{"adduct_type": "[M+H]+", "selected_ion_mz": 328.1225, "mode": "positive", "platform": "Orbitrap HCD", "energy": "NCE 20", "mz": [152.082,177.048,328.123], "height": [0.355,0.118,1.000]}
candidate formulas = C12H22FNO6S (+0.1 ppm), C16H17N5OS (-0.5 ppm), C17H18N3O2P (+4.8 ppm); 25 CHNOPSFCl formulas within 5 ppm
formula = C16H17N5OS
fragments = 177.048 C9H9N2S+; 152.082 C7H10N3O+
groups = methoxy, benzene ring, piperazine
smiles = COc1nccnc1N1CCN(c2nsc3ccccc23)CC1
